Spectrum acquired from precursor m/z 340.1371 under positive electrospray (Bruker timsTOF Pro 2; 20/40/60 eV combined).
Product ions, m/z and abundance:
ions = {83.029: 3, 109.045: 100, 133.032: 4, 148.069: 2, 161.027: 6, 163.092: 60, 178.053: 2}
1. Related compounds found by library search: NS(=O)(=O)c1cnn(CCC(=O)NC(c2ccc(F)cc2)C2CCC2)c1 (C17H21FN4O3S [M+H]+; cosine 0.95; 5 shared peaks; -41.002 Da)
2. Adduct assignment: [M+H]+
3. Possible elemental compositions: C17H22FNO3S (-1.8 ppm), C10H19F2N7O2S (+2.7 ppm), C15H21F4NOS (+5.4 ppm), C20H18FNO3 (+8.1 ppm); 55 CHNOPSFCl formulas within 10 ppm
4. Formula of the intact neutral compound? C17H22FNO3S
5. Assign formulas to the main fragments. 163.092 C11H12F+; 161.027 C6H9O3S+; 133.032 C5H9O2S+; 109.045 C7H6F+
6. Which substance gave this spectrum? N-[cyclobutyl(4-fluorophenyl)methyl]-2-(1,1-dioxo-1lambda6-thiolan-3-yl)acetamide
7. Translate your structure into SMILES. C1(C(NC(=O)CC2CCS(=O)(=O)C2)c2ccc(F)cc2)CCC1
